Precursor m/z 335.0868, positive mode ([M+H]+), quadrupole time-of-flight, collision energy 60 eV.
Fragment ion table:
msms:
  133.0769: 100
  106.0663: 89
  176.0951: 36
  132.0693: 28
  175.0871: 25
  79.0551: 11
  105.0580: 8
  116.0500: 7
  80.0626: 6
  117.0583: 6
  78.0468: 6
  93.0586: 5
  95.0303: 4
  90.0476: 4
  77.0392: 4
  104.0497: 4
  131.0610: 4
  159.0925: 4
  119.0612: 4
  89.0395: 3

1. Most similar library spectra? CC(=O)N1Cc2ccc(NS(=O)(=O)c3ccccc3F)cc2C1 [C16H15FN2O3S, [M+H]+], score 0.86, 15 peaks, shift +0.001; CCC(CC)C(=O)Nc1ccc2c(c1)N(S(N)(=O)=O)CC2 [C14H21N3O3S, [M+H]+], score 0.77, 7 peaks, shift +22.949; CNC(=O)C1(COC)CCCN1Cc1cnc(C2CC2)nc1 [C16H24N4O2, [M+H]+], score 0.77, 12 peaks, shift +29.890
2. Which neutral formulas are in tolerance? C11H18F3O6P (+0.6 ppm), C16H15FN2O3S (+2.3 ppm), C13H22ClF3S2 (-2.5 ppm), C13H20Cl2N4S (+2.8 ppm), C14H14F4N2OS (+9.7 ppm); 98 CHNOPSFCl formulas within 10 ppm
3. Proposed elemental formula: C16H15FN2O3S
4. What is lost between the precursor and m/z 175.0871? C6H5FO2S
5. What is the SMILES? Fc1ccc(S(=O)(=O)Nc2ccc3c(c2)CN(C(C)=O)C3)cc1
